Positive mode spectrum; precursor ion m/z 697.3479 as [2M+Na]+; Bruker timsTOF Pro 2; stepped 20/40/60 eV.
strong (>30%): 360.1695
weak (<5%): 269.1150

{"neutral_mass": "337.1790", "formula": "C20H23N3O2"}
